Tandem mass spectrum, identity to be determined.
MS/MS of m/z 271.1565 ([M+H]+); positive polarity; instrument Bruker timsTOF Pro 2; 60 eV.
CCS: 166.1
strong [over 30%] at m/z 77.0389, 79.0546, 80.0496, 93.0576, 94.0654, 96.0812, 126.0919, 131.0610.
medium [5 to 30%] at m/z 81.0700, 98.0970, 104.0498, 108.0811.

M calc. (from [M+H]+): 271.1565 - 1.0073 = 270.1492 Da
The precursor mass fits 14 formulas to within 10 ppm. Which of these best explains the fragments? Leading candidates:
C12H19FN4O2 +0.1 ppm, 90%
C13H23N2O2P -1.8 ppm, 90%
C15H18N4O +4.3 ppm, 100%
C12H22N4OS -8.2 ppm, 90%
C15H18N4O explains the most fragment signal, so it is taken as the formula (+4.3 ppm, 9 rings plus double bonds).
With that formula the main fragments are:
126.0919 C7H12NO+, loss of C8H7N3
108.0811 C7H10N+, loss of C8H9N3O
98.0970 C6H12N+, loss of C9H7N3O
96.0812 C6H10N+, loss of C9H9N3O
94.0654 C6H8N+, loss of C9H11N3O
93.0576 C6H7N+, loss of C9H12N3O
80.0496 C5H6N+, loss of C10H13N3O
79.0546 C6H7+, loss of C9H12N4O
77.0389 C6H5+, loss of C9H14N4O; phenyl
Fragment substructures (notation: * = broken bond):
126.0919 *CN1CC(O)C2(CC2)C1
108.0811 *CN1CC(*)C2(CC2)C1
98.0970 *C1CN(*)CC12CC2
96.0812 *C1CN(*)CC12CC2
Spectrum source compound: C(c1ncnn1-c1ccccc1)N1CC(O)C2(CC2)C1, C15H18N4O.
